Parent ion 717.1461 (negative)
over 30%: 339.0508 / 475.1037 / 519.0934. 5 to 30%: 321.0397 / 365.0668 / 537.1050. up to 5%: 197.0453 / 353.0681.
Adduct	[M-H]-
Formula	C36H30O16
Class	Aryltetralin lignans
Np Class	Shikimates and Phenylpropanoids > Lignans
Name	Rabdosiin
Smiles	O=C(OC(Cc1ccc(O)c(O)c1)C(=O)O)C1=Cc2cc(O)c(O)cc2C(c2ccc(O)c(O)c2)C1C(=O)OC(Cc1ccc(O)c(O)c1)C(=O)O
Instrument	Orbitrap ID-X
Collision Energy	NCE 20%
